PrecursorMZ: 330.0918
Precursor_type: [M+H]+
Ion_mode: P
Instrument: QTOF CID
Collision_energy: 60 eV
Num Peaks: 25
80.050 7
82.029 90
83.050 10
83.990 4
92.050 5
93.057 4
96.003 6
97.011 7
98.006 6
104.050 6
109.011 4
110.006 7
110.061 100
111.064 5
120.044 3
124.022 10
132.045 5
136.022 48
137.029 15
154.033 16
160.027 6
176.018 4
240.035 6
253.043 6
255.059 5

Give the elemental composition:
C16H15N3O3S
Inferred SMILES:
COc1ccccc1-c1noc(-c2cnc(C3CCCO3)s2)n1
